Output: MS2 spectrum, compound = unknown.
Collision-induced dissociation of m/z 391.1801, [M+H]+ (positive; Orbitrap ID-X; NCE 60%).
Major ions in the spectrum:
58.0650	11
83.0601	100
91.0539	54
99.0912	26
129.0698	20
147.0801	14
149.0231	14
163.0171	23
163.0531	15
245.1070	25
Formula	C19H26N4O3S
Groups	amide; sulfonamide; benzene ring; imidazole
Smiles	Cn1cnc(S(=O)(=O)N2CCCN(C(=O)CCCc3ccccc3)CC2)c1
